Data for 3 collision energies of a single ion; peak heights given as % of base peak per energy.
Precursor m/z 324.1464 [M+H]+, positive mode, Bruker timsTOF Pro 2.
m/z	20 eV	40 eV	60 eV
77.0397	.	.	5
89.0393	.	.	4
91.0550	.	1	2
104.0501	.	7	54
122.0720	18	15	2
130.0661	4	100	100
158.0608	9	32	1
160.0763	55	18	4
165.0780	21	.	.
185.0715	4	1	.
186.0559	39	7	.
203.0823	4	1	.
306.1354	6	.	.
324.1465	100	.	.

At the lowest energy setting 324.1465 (C17H18N5O2+) is the base peak; at the highest, 130.0661 (C9H8N+) is.
fragments: 186.0559 C11H8NO2+, 165.0780 C7H9N4O+, 160.0763 C10H10NO+, 158.0608 C10H8NO+, 130.0661 C9H8N+, 122.0720 C6H8N3+
formula: C17H17N5O2
smiles: Cc1nc(-c2ccccc2)oc1C(=O)NCc1nc(C2CC2)n[nH]1
